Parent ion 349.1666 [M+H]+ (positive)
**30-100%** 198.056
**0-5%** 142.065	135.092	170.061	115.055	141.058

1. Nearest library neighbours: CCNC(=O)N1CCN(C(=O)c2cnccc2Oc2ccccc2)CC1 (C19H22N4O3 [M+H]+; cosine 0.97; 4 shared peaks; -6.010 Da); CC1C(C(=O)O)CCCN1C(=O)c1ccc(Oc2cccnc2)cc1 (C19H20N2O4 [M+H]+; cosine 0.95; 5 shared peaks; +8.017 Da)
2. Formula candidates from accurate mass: C20H20N4O2 (+2.0 ppm), C19H25ClN2O2 (-3.3 ppm), C12H25ClN8S (-5.2 ppm); 63 CHNOPSFCl formulas within 10 ppm
3. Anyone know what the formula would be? C20H20N4O2
4. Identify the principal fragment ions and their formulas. 198.056 C12H8NO2+, 142.065 C10H8N+, 135.092 C8H11N2+
5. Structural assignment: Cn1cc(C2CCCN2C(=O)c2ccc(Oc3cccnc3)cc2)cn1
6. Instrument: Bruker timsTOF Pro 2
7. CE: 40 eV
8. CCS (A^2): 177.4
